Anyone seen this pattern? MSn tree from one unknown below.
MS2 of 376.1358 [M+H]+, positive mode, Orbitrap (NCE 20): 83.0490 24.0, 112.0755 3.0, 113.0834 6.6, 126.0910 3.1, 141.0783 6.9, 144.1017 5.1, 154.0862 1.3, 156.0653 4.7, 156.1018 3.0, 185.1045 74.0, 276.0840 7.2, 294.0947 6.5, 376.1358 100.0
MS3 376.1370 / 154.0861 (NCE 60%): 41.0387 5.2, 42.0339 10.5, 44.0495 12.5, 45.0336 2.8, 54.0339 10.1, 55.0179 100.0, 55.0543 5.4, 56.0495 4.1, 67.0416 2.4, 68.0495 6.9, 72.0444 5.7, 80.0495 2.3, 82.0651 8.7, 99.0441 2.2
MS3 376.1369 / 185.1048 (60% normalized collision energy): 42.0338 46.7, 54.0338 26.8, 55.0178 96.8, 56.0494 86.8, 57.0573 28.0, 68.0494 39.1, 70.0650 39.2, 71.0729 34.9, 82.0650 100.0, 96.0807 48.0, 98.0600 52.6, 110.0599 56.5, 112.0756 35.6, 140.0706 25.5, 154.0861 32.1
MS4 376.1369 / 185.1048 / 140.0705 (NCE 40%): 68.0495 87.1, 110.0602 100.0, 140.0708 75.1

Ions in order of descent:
C17H21F3NO5+, minus C9H9F3O3 gives C8H12NO2+
C17H21F3NO5+, minus C8H6F3O2 gives C9H15NO3+, minus C2H5O gives C7H10NO2+
Formula	C17H20F3NO5
Smiles	O=C(COc1ccccc1OCC(F)(F)F)N1CCOCC12CCOC2
